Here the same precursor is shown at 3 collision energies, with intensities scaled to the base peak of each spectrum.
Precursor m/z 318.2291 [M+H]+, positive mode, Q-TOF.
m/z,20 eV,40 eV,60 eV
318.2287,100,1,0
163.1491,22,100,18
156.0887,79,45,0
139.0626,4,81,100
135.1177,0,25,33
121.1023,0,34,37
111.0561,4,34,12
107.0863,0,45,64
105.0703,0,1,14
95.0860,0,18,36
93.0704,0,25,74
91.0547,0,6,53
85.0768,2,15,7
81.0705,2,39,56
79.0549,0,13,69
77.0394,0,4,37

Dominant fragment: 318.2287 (C17H28N5O+) at low energy, 139.0626 (C5H7N4O+) at high energy.
Fragments	163.1491 C12H19+; 156.0887 C5H10N5O+; 139.0626 C5H7N4O+; 135.1177 C10H15+; 121.1023 C9H13+; 107.0863 C8H11+; 95.0860 C7H11+; 93.0704 C7H9+
Formula	C17H27N5O
Name	1-[1-(adamantan-1-yl)ethyl]-3-(1,5-dimethyl-1H-1,2,3-triazol-4-yl)urea
Smiles	N(C(=O)Nc1nnn(C)c1C)C(C)C12CC3CC(CC(C3)C1)C2
